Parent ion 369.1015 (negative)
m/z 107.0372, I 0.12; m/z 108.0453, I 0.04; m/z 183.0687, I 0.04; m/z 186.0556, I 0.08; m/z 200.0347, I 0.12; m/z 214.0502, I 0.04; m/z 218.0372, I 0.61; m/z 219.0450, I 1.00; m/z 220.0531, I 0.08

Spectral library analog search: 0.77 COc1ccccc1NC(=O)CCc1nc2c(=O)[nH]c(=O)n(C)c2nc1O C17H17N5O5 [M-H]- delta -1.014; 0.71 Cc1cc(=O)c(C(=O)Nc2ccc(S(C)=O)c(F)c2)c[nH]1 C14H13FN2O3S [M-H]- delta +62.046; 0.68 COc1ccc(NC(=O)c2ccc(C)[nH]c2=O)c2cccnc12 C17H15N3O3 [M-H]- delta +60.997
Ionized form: [M-H]-
Molecular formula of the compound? C20H19ClN2O3
Can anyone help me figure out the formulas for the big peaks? 220.0531 C12H11ClNO-, 218.0372 C12H9ClNO-, 186.0556 C11H8NO2-, 108.0453 C6H6NO-
Annotated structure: COc1ccc(NC(=O)c2ccc(NC3=C(C)C(=O)CC3)c(Cl)c2)cc1
Which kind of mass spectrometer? Orbitrap ID-X
Which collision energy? NCE 60
